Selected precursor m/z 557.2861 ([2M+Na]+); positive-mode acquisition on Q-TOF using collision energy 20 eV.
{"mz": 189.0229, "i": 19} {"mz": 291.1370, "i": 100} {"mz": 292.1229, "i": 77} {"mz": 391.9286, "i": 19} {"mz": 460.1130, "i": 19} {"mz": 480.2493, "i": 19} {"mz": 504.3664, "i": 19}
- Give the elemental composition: C14H21NO4
